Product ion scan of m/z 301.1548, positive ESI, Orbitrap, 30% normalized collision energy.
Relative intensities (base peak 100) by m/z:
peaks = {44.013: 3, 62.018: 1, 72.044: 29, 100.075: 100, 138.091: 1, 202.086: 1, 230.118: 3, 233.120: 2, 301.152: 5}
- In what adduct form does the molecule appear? [M+H]+
- What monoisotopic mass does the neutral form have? 300.1474
- Which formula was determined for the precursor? C17H21N2O3+
- What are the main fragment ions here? 100.075 C5H10NO+, 72.044 C3H6NO+
- m/z 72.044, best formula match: C3H6NO+
- What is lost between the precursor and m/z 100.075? C12H11NO2
- Which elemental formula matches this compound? C17H20N2O3
- Unsaturation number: 9
- Structural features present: carbamate, benzene ring, pyridine
- Connectivity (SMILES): C1CCn2c(=O)cc(OC(=O)N(CC)CC)c3cccc1c32
